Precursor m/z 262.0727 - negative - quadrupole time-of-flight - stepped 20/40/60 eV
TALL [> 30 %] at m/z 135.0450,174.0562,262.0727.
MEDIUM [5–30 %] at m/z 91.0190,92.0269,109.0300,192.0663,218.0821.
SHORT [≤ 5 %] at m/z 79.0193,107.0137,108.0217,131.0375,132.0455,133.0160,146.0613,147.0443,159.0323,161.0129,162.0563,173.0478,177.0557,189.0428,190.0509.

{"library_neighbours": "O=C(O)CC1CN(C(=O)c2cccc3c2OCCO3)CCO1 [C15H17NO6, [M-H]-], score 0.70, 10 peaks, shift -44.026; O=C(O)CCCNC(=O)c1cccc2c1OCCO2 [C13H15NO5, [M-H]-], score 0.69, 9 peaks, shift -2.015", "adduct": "[M-H]-", "candidate_formulas": "C14H17NS2 (-1.0 ppm), C13H13NO5 (+2.3 ppm), C11H18FNOS2 (-5.4 ppm), C14H14FNOS (+7.5 ppm); 19 CHNOPSFCl formulas within 10 ppm", "formula": "C13H13NO5", "precursor_ion": "C13H12NO5-", "fragments": "218.0821 C12H12NO3-; 174.0562 C10H8NO2-; 135.0450 C8H7O2-; 92.0269 C6H4O-; 91.0190 C6H3O-", "smiles": "O=C(NC1(C(=O)O)CC1)c1cccc2c1OCCO2", "name": "1-(2,3-dihydro-1,4-benzodioxine-5-amido)cyclopropane-1-carboxylic acid"}
